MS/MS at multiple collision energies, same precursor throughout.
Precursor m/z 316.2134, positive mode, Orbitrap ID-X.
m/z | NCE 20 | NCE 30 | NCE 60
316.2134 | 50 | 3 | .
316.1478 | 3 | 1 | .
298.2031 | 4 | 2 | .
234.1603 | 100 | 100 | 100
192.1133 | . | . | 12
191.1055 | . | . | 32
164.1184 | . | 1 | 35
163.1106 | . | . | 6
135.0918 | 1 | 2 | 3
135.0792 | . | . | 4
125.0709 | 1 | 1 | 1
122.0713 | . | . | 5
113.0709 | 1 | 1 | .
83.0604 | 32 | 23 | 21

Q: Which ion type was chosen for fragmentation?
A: [M+H]+
Q: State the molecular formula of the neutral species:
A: C17H25N5O
Q: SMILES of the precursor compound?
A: CC(C)Cc1cc(N2CCC(O)(c3nccn3C)CC2)ncn1
